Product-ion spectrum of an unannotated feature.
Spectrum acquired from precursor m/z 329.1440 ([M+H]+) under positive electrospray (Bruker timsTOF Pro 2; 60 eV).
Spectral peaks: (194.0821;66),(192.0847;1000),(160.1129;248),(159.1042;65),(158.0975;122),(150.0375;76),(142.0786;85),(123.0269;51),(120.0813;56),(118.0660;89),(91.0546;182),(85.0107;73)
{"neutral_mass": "328.1358", "fragments": "192.0847 C11H14NS+; 160.1129 C11H14N+; 158.0975 C11H12N+; 118.0660 C8H8N+; 91.0546 C7H7+", "formula": "C17H20N4OS", "rdbe": "10", "smiles": "C1CC1n1cnnc1SC1CCCN(c2ccc(C)cc2)C1=O"}
